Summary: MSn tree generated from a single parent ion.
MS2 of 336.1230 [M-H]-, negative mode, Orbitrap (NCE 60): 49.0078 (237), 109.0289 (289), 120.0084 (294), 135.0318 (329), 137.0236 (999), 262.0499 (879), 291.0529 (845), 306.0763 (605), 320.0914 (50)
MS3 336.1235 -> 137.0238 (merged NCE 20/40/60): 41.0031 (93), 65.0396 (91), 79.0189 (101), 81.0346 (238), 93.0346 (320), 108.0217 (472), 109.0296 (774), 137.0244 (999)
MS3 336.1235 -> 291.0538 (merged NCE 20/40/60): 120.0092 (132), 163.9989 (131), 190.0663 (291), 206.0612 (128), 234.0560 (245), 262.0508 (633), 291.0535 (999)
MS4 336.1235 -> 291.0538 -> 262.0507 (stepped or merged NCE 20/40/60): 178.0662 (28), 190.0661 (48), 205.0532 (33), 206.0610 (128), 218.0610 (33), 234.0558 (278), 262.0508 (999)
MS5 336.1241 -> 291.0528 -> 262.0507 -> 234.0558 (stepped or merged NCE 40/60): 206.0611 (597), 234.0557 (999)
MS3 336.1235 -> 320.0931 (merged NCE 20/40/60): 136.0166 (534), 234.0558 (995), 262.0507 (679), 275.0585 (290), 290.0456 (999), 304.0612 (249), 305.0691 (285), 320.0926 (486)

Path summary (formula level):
C20H18NO4- -(C3H9)-> C17H9NO4- -(CHO)-> C16H8NO3- -(CO)-> C15H8NO2-
C20H18NO4- -(CH4)-> C19H14NO4-
Q: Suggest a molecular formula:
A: C20H19NO4
Q: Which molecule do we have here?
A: 3,4,5-trimethoxy-N-(2-naphthyl)benzamide
Q: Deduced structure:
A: COc1cc(C(=O)Nc2ccc3ccccc3c2)cc(OC)c1OC
